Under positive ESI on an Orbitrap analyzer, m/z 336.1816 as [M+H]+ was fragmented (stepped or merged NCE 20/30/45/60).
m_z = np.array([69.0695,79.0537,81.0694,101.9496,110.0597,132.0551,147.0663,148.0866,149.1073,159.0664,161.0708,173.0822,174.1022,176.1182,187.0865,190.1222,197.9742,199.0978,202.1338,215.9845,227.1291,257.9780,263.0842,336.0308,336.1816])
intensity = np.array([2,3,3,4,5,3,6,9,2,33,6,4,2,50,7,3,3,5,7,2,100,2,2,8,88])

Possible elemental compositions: C15H26FNO6 (-0.3 ppm), C19H21N5O (-0.9 ppm), C18H25NO5 (+3.1 ppm); 12 CHNOPSFCl formulas within 5 ppm
Based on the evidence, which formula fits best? C19H21N5O
Groups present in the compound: benzene ring; piperazine; pyrimidine
Structure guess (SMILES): c1ccc2oc(N3CCN(c4ncnc5c4CCCC5)CC3)nc2c1
